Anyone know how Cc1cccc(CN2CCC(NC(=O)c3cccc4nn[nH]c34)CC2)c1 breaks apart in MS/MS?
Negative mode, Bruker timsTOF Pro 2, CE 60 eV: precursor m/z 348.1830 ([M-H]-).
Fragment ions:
#1 mass=89.026, height=28
#2 mass=90.035, height=334
#3 mass=117.033, height=158
#4 mass=118.041, height=399
#5 mass=133.040, height=30
#6 mass=143.036, height=26
#7 mass=145.041, height=66
#8 mass=159.057, height=39
#9 mass=161.047, height=351
#10 mass=187.063, height=999
#11 mass=201.078, height=27
#12 mass=242.105, height=127
CCS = 195.9
